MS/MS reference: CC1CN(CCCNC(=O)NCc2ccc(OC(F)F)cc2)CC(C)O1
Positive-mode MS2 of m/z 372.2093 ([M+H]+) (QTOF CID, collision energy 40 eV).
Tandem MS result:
    107.050 21
    128.108 7 = C7H14NO+
    156.139 12 = C9H18NO+
    157.047 100 = C8H7F2O+
    199.145 83 = C10H19N2O2+
    257.111 60 = C12H15F2N2O2+
CCS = 183.8
